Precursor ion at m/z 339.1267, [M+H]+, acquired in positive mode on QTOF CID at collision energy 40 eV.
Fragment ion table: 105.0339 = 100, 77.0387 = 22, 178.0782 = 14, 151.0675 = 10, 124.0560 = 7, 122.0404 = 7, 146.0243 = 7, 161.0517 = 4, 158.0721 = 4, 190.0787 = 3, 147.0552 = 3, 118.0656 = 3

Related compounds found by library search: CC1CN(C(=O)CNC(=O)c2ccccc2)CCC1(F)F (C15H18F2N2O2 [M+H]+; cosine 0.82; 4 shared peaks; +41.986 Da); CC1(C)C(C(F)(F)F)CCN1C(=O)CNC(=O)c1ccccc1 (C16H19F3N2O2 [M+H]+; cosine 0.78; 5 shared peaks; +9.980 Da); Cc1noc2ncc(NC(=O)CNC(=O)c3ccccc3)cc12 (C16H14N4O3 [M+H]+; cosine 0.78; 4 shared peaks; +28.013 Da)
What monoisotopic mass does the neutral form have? 338.1179
Formulas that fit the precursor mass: C18H18N4OS (-2.1 ppm), C19H24Cl2O (-2.9 ppm), C18H15FN4O2 (+4.5 ppm), C12H22F4O4S (+5.7 ppm); 73 CHNOPSFCl formulas within 10 ppm
Suggest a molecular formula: C18H15FN4O2
In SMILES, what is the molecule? O=C(CNC(=O)c1ccccc1)Nc1cnn(-c2ccccc2F)c1
What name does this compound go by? N-[1-(2-fluorophenyl)-1H-pyrazol-4-yl]-2-(phenylformamido)acetamide
